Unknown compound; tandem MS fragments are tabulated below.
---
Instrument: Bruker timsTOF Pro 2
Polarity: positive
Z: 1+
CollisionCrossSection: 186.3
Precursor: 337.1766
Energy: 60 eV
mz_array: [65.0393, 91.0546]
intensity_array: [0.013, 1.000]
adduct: [M+H]+
formula: C18H20N6O
groups: amide, benzene ring, pyrrolidine, pyrazole
smiles: Cc1nc(C2CCN(C(=O)c3cnn(Cc4ccccc4)c3)C2)n[nH]1
